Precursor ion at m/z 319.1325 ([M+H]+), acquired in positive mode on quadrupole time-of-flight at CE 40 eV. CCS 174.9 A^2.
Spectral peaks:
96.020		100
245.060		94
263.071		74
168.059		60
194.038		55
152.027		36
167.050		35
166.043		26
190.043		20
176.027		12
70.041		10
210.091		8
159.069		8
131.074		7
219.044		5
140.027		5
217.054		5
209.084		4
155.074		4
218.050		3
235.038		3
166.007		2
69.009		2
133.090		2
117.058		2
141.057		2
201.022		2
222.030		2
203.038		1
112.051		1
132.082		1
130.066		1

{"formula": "C16H19ClN4O", "groups": "amide, benzene ring, aryl chloride", "smiles": "CC1Cc2cc(Cl)ccc2N1C(=O)c1ncn(C(C)(C)C)n1"}
